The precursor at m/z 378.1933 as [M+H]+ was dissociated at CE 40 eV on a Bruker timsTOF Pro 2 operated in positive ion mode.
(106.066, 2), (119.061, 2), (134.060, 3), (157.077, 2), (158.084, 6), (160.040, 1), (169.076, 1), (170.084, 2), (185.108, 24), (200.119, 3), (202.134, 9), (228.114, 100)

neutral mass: 377.1852
formula: C21H23N5O2
rdbe: 13
smiles: NC(=O)c1ccc(CNC(=O)N2CCC(c3nc4ccccc4[nH]3)CC2)cc1
